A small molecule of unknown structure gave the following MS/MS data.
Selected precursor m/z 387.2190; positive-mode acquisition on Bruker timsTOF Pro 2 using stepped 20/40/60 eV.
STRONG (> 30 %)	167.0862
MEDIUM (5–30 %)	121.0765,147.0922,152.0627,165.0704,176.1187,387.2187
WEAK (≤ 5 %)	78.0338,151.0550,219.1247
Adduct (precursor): [M+H]+. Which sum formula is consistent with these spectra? C24H26N4O. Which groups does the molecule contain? amide, tertiary amine, aniline nitrogen, benzene ring, pyridine, piperazine. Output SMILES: O=C(CN1CCN(c2ccccn2)CC1)NC(c1ccccc1)c1ccccc1. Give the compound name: N-(diphenylmethyl)-2-[4-(pyridin-2-yl)piperazin-1-yl]acetamide.
